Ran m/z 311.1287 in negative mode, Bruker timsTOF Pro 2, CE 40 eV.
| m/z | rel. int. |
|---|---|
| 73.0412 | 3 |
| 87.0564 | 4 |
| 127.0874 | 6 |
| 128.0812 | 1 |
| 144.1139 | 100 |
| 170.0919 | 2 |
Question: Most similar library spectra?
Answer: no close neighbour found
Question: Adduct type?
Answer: [M-H]-
Question: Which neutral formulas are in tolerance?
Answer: C19H20O4 (-0.6 ppm), C14H21ClN4O2 (+2.2 ppm), C14H29ClOS2 (+3.7 ppm), C10H25N4O3PS (-8.1 ppm); 40 CHNOPSFCl formulas within 10 ppm
Question: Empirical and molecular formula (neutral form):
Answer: C14H21ClN4O2
Question: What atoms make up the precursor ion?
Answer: C14H20ClN4O2-
Question: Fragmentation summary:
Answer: 144.1139 C6H14N3O-, 127.0874 C6H11N2O-, 87.0564 C3H7N2O-
Question: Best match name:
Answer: N-(2-amino-2-methylpropyl)-2-({[(4-chlorophenyl)methyl]carbamoyl}amino)acetamide
Question: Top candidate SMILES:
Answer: C(NC(=O)NCc1ccc(Cl)cc1)C(=O)NCC(C)(C)N
